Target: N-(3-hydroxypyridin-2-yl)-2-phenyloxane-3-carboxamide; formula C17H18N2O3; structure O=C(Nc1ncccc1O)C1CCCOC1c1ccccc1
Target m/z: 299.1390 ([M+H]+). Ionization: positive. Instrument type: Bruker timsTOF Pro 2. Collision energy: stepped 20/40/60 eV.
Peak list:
tall [above 30% of base peak]: m/z 137.0356 [C6H5N2O2+]
medium [5-30%]: m/z 299.1394 [C17H19N2O3+] / 199.0876 / 117.0708 [C9H9+] / 111.0562 [C5H7N2O+] / 94.0298 [C5H4NO+] / 91.0551 [C7H7+]
short [below 5%]: m/z 145.1020 [C11H13+] / 128.0628 [C10H8+] / 115.0551 [C9H7+]
